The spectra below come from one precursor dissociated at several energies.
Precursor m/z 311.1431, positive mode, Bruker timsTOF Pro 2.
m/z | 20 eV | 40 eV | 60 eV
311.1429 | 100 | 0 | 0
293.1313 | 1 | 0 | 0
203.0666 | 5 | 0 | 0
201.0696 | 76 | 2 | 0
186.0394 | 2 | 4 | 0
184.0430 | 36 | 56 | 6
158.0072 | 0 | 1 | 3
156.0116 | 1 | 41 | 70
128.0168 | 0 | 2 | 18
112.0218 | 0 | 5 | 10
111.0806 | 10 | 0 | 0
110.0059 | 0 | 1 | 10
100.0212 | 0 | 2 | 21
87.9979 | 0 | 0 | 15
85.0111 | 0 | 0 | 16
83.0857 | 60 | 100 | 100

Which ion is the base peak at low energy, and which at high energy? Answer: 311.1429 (C15H23N2O3S+) and 83.0857 (C6H11+), respectively.
{"adduct": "[M+H]+", "fragments": "201.0696 C8H13N2O2S+, 184.0430 C8H10NO2S+, 156.0116 C6H6NO2S+, 128.0168 C5H6NOS+, 112.0218 C5H6NS+, 110.0059 C5H4NS+, 100.0212 C4H6NS+, 83.0857 C6H11+", "formula": "C15H22N2O3S", "smiles": "CCOC(=O)c1sc(CNC(=O)C2CCCCC2)nc1C"}
